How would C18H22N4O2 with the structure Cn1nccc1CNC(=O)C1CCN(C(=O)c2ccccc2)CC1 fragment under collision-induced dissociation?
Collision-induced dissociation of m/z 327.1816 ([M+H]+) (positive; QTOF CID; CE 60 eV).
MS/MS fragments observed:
{77.0399 100 "C6H5+", 105.0344 89 "C7H5O+", 95.0614 25 "C5H7N2+"}
Collision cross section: 171.6
